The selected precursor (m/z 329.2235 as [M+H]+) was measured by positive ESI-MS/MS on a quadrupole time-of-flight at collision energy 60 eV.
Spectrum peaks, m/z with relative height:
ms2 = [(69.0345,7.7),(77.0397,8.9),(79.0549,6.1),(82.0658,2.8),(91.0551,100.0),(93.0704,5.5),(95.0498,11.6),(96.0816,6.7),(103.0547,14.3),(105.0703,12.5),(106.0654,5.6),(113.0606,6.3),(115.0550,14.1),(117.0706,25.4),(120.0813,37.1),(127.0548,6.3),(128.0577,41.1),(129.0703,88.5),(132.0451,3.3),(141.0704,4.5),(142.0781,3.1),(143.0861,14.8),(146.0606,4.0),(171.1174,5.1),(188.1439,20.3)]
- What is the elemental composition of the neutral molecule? C20H28N2O2
- What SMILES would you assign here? NCC(C(=O)N1CC(c2ccccc2)C2CCCC21)C1CCOC1
- Can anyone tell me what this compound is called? 3-amino-2-(oxolan-3-yl)-1-{3-phenyl-octahydrocyclopenta[b]pyrrol-1-yl}propan-1-one
